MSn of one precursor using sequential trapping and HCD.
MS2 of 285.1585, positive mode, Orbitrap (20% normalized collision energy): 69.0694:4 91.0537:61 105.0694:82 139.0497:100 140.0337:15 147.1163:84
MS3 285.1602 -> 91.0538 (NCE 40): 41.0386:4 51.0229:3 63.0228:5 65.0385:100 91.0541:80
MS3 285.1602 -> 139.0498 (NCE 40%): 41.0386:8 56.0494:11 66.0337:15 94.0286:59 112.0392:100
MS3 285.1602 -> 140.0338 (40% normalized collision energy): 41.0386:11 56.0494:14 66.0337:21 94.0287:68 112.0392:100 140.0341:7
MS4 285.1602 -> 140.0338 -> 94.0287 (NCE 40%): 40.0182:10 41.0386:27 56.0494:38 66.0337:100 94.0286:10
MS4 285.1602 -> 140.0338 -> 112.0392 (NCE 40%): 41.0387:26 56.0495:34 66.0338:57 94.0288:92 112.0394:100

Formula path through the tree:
C17H21N2O2+ -(C10H14N2O2)-> C7H7+
C17H21N2O2+ -(C11H14)-> C6H7N2O2+
Which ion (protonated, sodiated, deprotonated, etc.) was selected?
[M+H]+
Neutral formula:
C17H20N2O2
Translate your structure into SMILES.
C(C)(C)(C)C(NC(=O)c1cccc(=O)[nH]1)c1ccccc1
